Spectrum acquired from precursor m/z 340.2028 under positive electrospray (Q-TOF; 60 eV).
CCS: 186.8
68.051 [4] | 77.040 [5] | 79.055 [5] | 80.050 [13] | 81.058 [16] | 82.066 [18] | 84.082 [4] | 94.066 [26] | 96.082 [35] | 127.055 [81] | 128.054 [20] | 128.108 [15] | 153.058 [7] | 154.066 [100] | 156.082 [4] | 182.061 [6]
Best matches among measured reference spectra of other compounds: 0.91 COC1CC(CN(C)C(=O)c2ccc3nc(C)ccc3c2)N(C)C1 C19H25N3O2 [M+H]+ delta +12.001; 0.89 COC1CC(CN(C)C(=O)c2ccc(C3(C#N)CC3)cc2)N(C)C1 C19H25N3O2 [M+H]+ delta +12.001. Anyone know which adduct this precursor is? [M+H]+. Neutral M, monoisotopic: 339.1947. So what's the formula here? C20H25N3O2. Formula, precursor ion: C20H26N3O2+. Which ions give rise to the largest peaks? 154.066 C11H8N+, 153.058 C11H7N+, 128.108 C7H14NO+, 96.082 C6H10N+, 94.066 C6H8N+, 82.066 C5H8N+, 81.058 C5H7N+, 80.050 C5H6N+. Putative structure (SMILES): COC1CC(CN(C)C(=O)c2cncc(-c3ccccc3)c2)N(C)C1.
